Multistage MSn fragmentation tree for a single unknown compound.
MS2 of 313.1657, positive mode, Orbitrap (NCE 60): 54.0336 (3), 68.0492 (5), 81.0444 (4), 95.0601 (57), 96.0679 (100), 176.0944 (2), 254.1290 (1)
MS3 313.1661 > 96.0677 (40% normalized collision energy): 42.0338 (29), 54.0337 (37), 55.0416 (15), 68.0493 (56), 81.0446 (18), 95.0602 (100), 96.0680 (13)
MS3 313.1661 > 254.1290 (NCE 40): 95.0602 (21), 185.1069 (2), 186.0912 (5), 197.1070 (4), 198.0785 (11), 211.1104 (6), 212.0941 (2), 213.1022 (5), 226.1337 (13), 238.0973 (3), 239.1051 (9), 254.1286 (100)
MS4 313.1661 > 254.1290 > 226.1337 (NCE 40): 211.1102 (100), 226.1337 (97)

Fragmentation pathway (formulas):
C17H21N4O2+ -(C12H13N2O2)-> C5H8N2+
C17H21N4O2+ -(C2H5NO)-> C15H16N3O+ -(CO)-> C14H16N3+
What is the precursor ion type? [M+H]+
Suggest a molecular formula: C17H20N4O2
What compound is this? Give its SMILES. CC(=O)Nc1c(OCc2cncn2C)n(C)c2c(C)cccc12
